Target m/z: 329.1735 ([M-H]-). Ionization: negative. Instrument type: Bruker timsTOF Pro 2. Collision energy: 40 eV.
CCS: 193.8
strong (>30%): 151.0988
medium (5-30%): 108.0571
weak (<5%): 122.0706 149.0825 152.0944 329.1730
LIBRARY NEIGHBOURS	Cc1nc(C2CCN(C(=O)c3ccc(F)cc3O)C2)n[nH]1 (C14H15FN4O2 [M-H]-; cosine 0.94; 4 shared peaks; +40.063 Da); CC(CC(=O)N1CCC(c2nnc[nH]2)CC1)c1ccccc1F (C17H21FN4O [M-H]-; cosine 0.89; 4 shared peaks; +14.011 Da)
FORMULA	C16H22N6O2
FRAGMENTS	151.0988 C7H11N4-; 108.0571 C5H6N3-
RDBE	9
SMILES	Cc1nc(C2CCN(C(=O)c3c[nH]nc3C3CCOCC3)C2)n[nH]1
